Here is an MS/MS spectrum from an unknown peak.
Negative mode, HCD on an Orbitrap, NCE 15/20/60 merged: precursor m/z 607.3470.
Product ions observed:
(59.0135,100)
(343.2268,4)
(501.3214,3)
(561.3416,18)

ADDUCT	[M+HCOO]-
FORMULA	C32H50O8
SMILES	CC(=O)OC(C)(C)CCC(=O)C(C)(O)C1C(O)CC2(C)C3CC=C4C(CC(O)C(O)C4(C)C)C3(C)C(=O)CC12C
NAME	Cucurbitacin IIa
